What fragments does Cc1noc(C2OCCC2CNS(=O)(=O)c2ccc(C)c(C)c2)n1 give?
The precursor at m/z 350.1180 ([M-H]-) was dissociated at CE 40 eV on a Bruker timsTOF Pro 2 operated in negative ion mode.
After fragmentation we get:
69.0337,31 | 79.9821,42 | 105.0714,44 | 120.0829,291 | 123.0552,40 | 123.0594,36 | 169.0328,157 | 184.0440,1000
Ion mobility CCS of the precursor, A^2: 183.6
